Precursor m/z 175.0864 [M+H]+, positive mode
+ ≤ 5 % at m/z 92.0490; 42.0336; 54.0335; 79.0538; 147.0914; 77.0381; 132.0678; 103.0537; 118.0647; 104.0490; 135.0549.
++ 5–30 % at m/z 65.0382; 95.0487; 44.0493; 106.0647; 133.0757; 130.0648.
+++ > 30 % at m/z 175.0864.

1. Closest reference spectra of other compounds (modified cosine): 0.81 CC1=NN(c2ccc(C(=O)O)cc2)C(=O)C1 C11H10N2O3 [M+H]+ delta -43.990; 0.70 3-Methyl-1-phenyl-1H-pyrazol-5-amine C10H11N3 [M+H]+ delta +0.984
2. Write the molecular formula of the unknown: C10H10N2O
3. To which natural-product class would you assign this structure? Alkaloids; Anthranilic acid alkaloids; Quinazoline alkaloids
4. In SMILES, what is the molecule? c1(N2N=C(C)CC2=O)ccccc1
5. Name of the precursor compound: edaravone
6. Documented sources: Homo sapiens
7. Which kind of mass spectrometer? Orbitrap ID-X
8. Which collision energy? stepped or merged NCE 20/45/60
